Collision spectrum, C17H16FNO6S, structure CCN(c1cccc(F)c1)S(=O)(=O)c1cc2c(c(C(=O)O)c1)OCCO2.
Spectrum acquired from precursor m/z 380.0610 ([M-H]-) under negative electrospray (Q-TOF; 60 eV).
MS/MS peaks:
mz_array = [95.0306,110.0420,122.0410,136.0568,138.0726]
intensity_array = [0.10,0.45,0.03,0.31,1.00]
Ion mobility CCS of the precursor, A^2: 187.1
